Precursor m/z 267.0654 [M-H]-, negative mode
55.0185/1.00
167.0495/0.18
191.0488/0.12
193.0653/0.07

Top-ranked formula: C16H12O4
Product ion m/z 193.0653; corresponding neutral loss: C2H2O3
So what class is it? Benzofurans / Dibenzofurans
Which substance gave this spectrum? Furobufen
Which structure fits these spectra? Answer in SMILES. O=C(O)CCC(=O)c1ccc2oc3ccccc3c2c1
Instrument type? Orbitrap ID-X
Energy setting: NCE 60%
